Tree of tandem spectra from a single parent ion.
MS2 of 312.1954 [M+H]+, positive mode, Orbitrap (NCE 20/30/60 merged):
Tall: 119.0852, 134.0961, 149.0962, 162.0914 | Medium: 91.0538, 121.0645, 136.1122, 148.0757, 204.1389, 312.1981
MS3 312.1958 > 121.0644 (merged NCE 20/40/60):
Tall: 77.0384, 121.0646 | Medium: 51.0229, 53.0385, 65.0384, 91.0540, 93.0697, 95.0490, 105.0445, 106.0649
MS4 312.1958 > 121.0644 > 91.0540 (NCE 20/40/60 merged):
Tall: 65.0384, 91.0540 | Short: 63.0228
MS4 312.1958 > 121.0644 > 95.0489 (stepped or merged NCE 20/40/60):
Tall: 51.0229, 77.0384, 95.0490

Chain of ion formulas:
C20H26NO2+ -(C12H17NO)-> C8H9O+ -(CH2O)-> C7H7+
C20H26NO2+ -(C12H17NO)-> C8H9O+ -(C2H2)-> C6H7O+
1. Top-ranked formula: C20H25NO2
2. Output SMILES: CCC(Oc1cccc(C)c1)C(=O)Nc1c(C)cc(C)cc1C
3. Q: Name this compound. 2-(3-methylphenoxy)-N-(2,4,6-trimethylphenyl)butanamide
